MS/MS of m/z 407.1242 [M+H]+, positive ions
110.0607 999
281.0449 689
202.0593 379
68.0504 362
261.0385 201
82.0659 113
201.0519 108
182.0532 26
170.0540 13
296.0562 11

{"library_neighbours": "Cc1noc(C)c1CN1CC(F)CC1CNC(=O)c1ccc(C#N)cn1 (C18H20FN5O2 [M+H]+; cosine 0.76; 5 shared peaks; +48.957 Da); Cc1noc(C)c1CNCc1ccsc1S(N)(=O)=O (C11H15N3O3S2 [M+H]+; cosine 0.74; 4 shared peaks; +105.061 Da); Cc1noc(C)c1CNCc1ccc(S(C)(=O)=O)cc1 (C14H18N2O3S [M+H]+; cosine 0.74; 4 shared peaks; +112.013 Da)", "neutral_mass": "406.1163", "candidate_formulas": "C20H20F2N2O3S (+1.6 ppm), C9H20ClF5N6O4 (+3.6 ppm), C14H23Cl2F3N4O2 (+4.7 ppm), C11H20ClN10O3P (+5.7 ppm); 194 CHNOPSFCl formulas within 10 ppm", "formula": "C20H20F2N2O3S", "fragments": "281.0449 C14H11F2O2S+; 261.0385 C14H10FO2S+; 202.0593 C13H8F2+; 82.0659 C5H8N+; 68.0504 C4H6N+", "rdbe": "11", "smiles": "c1(F)ccc(F)c(C(NCc2c(C)noc2C)c2cccc(S(C)(=O)=O)c2)c1", "instrument": "Bruker timsTOF Pro 2", "collision_energy": "40 eV", "ccs": "195.0"}
